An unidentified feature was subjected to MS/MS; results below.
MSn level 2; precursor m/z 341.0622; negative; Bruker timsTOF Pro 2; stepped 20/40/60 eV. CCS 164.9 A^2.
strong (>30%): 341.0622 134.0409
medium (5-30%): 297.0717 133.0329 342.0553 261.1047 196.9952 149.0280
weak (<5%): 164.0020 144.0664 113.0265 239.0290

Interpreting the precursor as [M-H]- gives M = 341.0622 + 1.0073, i.e. 342.0695 Da.
Accurate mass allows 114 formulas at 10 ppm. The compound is C14H15FN2O5S (+2.6 ppm, 8 rings plus double bonds).
Main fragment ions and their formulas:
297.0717 C13H14FN2O3S-, loss of carbon dioxide (CO2)
196.9952 C8H4FNO2S-, loss of C6H10NO3
164.0020 C4H6NO4S-, loss of C10H8FNO
149.0280 C5H9O3S-, loss of C9H5FN2O2
134.0409 C8H5FN-, loss of C6H9NO5S
Confirmed: O=C(O)CC1COCCN1S(=O)(=O)c1c[nH]c2cccc(F)c12 (C14H15FN2O5S).
